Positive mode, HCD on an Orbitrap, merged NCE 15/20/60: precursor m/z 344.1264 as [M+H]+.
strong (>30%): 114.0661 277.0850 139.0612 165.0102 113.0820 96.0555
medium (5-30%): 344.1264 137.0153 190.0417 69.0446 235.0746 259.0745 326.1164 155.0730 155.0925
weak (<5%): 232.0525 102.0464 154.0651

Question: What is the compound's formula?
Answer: C17H18ClN5O
Question: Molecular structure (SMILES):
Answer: Cn1cnc(CNC(=O)CC(c2ccc(Cl)cc2)n2cccc2)n1
Question: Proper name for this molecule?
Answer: 3-(4-chlorophenyl)-N-[(1-methyl-1H-1,2,4-triazol-3-yl)methyl]-3-(1H-pyrrol-1-yl)propanamide
